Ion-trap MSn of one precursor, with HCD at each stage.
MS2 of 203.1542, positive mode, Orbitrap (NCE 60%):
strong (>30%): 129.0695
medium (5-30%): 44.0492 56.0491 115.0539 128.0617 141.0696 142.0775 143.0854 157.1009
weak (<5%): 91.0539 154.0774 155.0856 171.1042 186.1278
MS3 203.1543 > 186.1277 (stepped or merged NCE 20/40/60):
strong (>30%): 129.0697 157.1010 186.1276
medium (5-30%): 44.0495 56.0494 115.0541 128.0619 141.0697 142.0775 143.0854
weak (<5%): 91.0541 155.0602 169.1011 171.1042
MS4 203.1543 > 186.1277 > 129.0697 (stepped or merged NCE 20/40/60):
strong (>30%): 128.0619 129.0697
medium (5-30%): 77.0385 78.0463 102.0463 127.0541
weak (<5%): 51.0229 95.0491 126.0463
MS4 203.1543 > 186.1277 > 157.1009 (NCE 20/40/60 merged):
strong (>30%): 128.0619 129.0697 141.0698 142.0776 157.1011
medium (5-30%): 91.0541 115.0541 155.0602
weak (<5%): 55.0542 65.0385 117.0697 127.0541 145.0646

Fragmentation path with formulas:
C13H19N2+ -(H3N)-> C13H16N+ -(C3H7N)-> C10H9+
C13H19N2+ -(H3N)-> C13H16N+ -(CH3N)-> C12H13+
What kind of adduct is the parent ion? [M+H]+
Composition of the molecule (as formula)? C13H18N2
Suggested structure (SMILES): NC1c2ccccc2CC12CCNCC2
